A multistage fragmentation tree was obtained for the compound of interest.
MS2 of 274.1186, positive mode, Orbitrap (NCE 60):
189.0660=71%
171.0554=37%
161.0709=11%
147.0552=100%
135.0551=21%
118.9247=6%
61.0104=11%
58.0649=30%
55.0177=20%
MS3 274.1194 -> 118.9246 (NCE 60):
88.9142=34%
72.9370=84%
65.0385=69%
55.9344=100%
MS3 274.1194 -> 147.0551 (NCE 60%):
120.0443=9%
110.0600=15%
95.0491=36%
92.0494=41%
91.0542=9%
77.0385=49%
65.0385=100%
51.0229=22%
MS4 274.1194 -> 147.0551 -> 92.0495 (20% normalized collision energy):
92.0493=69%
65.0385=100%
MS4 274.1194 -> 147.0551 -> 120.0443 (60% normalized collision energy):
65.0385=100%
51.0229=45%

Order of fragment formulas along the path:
C14H16N3O3+ -(C6H9NO2)-> C8H7N2O+ -(C2HNO)-> C6H6N+
C14H16N3O3+ -(C6H9NO2)-> C8H7N2O+ -(CHN)-> C7H6NO+
Adduct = [M+H]+
Formula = C14H15N3O3
Smiles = O=C1C(C)N(C)C(=O)N1c1ccc2c(c1)NC(=O)CC2
